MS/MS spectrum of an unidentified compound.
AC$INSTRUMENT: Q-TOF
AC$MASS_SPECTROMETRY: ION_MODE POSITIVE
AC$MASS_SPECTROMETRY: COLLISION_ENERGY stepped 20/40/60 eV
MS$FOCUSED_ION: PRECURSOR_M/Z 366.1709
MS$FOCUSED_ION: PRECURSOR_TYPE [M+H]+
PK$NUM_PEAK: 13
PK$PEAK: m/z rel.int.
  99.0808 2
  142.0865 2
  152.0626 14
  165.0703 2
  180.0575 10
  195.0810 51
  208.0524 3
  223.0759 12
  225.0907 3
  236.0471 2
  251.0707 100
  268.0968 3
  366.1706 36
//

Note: [M+H]+ assumed; M = 366.1709 - 1.0073 = 365.1636 Da.
Q: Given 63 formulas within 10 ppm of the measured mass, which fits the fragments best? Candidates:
C13H25FN5O4P +2.2 ppm, 95%
C22H23NO4 +2.5 ppm, 99%
C20H25F2NOS +3.1 ppm, 90%
C12H21F2N7O4 +3.6 ppm, 93%
C22H23NO4 accounts for the largest share of fragment intensity and is selected (+2.5 ppm, RDBE 12).
Formulas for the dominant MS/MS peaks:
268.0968 C16H14NO3+, loss of C6H10O
251.0707 C16H11O3+, loss of C6H13NO
223.0759 C15H11O2+, loss of C7H13NO2
208.0524 C14H8O2+, loss of C8H16NO2
195.0810 C14H11O+, loss of C8H13NO3
180.0575 C13H8O+, loss of C9H16NO3
Assigned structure COc1ccc2c(-c3ccccc3)c(C(=O)NC(C)C3CCCO3)oc2c1; molecular formula C22H23NO4.
